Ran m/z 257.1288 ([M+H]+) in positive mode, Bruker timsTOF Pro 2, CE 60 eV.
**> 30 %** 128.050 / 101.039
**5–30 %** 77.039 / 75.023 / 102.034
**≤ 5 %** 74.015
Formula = C15H16N2O2
Smiles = CC1COCCN1C(=O)c1nccc2ccccc12
